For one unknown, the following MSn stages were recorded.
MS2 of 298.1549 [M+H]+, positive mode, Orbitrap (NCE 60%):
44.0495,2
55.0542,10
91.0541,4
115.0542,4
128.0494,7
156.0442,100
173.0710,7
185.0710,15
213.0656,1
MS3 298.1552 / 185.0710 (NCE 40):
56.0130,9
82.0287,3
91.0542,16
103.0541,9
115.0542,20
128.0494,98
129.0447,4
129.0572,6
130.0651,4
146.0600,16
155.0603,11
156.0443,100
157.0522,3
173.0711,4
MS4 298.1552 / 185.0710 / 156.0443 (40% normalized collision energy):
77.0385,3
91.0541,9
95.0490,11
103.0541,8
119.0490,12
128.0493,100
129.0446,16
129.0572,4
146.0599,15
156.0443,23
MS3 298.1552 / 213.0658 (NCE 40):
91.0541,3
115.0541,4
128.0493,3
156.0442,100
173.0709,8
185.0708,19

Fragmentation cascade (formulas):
C17H20N3O2+, minus C6H11NO gives C11H9N2O+, minus CH3N gives C10H6NO+
C17H20N3O2+, minus C5H11N gives C12H9N2O2+
formula	C17H19N3O2
smiles	CN(CC1CC1)C(=O)Cn1ccc(-c2ccccc2)nc1=O
